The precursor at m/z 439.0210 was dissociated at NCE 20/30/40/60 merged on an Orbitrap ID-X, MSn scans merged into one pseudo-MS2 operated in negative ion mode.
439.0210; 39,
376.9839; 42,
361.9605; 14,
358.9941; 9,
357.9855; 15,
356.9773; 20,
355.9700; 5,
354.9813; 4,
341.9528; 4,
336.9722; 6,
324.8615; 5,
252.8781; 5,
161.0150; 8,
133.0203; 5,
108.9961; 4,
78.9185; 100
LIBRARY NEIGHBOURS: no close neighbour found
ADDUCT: [M-H]-
FORMULA: C17H15BrF2N4O3
FRAGMENTS: 376.9839 C15H8BrF2N4O-, 358.9941 C15H9BrFN4O-, 356.9773 C15H7BrFN4O-, 354.9813 C15H8BrN4O2-, 336.9722 C15H6BrN4O-, 78.9185 Br-
CLASS: Benzoic acids and derivatives
NAME: Binimetinib
SMILES: Cn1cnc2c(F)c(Nc3ccc(Br)cc3F)c(C(=O)NOCCO)cc21
